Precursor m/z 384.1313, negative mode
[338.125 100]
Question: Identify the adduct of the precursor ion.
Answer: [M+HCOO]-
Question: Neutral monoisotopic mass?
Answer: 339.1331
Question: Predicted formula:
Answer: C17H17N5O3
Question: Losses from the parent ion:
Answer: CH2O2 (formic acid from the adduct) to 338.125
Question: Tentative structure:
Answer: CCOc1nccn2c(CNC(=O)c3ccc(C(C)=O)cc3)nnc12
Question: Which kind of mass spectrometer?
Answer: Orbitrap ID-X
Question: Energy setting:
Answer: NCE 20
